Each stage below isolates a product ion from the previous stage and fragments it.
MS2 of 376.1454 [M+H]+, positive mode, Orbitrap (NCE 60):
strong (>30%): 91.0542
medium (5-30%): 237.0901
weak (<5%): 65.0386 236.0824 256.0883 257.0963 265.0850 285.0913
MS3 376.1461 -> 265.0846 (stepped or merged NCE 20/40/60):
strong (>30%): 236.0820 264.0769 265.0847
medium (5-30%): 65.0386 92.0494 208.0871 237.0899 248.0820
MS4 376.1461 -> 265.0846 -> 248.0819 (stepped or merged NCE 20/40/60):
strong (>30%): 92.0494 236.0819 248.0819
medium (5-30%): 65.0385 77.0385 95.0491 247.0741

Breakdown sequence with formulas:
C22H19FN3O2+ -(C7H8F)-> C15H11N3O2+ -(HO)-> C15H10N3O+
Q: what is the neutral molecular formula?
C22H18FN3O2
Molecular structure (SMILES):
Cc1cc(F)c(Nc2ncnc3cc(OCc4ccccc4)ccc23)cc1O
